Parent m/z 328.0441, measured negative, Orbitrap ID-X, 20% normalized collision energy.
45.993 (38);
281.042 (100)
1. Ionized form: [M-H]-
2. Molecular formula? C14H10F3NO5
3. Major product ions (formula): 281.042 C14H8F3O3-, 45.993 NO2-
4. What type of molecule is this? Organic oxygen compounds > Organooxygen compounds > Carbonyl compounds
5. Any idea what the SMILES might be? O=C1CCCC(=O)C1C(=O)c1ccc(C(F)(F)F)cc1[N+](=O)[O-]
6. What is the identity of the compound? Nitisinone
